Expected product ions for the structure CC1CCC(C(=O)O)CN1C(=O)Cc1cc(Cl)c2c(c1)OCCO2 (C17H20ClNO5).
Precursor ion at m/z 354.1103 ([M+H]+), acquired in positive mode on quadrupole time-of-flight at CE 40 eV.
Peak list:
98.097 23
126.092 27
144.103 20
155.026 4
157.006 3
183.021 100
CCS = 186.7
